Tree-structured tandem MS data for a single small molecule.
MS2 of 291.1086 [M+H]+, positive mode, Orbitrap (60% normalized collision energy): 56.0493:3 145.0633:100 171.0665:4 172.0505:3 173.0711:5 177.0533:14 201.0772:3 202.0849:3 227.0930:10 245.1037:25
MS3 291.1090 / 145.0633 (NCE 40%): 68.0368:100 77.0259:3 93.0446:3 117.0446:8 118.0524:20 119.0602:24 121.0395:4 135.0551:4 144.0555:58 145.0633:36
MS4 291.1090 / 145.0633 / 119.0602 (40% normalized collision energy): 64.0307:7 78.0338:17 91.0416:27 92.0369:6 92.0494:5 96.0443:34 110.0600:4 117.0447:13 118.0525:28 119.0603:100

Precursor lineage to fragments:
C13H15N4O4+, minus C5H8NO4 gives C8H7N3+, minus CN gives C7H7N2+
MolecularFormula:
C13H14N4O4
Give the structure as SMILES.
O=C(O)C(C)(O)CNC(=O)c1ccc(-n2ccnc2)nc1
